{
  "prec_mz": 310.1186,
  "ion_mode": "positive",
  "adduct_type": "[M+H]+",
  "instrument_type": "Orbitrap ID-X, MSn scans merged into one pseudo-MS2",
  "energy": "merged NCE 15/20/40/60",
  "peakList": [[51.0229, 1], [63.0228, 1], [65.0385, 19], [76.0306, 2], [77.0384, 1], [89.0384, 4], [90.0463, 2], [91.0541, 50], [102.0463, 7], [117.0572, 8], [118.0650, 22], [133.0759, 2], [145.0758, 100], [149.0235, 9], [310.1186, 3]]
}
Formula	C17H15N3O3
Smiles	Cn1nc(CNC(=O)c2ccc3c(c2)OCO3)c2ccccc21
